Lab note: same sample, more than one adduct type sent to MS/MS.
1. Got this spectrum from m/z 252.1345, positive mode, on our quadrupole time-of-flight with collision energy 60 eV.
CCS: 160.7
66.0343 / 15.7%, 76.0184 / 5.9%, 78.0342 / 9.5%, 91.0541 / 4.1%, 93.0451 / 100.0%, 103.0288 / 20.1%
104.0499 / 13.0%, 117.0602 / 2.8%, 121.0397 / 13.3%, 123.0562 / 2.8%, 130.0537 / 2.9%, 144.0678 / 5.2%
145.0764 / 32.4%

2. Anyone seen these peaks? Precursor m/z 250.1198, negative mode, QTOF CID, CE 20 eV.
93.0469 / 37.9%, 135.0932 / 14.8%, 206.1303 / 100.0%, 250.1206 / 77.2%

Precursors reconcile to 251.1272 from 252.1345 as [M+H]+; 251.1271 from 250.1198 as [M-H]-.
Q: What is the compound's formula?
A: C12H17N3O3
Q: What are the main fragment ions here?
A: from the [M-H]- precursor, 206.1303 C11H16N3O-, 135.0932 C8H11N2-, 93.0469 C5H5N2-
Q: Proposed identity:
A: 2-({2-[(propan-2-yl)amino]pyridin-3-yl}formamido)propanoic acid
Q: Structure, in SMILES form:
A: CC(C)Nc1ncccc1C(=O)NC(C)C(=O)O
